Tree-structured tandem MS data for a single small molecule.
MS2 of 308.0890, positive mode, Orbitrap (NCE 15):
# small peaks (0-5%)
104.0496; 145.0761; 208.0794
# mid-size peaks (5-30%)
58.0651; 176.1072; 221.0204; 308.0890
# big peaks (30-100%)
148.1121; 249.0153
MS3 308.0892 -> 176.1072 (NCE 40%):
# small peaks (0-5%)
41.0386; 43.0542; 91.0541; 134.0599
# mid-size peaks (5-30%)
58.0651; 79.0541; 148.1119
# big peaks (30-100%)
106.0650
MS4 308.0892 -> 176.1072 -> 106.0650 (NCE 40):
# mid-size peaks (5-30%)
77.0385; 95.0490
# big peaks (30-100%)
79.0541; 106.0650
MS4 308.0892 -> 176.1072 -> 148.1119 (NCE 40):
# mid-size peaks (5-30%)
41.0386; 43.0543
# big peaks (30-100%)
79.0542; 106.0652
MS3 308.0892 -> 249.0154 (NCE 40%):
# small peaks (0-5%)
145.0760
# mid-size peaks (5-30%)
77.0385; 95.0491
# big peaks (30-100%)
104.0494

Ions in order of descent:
C14H18N3OS2+ -(C3H4N2S2)-> C11H14NO+ -(C4H6O)-> C7H8N+
C14H18N3OS2+ -(C3H4N2S2)-> C11H14NO+ -(CO)-> C10H14N+
C14H18N3OS2+ -(C3H9N)-> C11H9N2OS2+
Question: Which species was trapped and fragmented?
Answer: [M+H]+
Question: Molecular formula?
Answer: C14H17N3OS2
Question: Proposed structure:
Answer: Cc1nnc(SC(C(=O)NC(C)C)c2ccccc2)s1
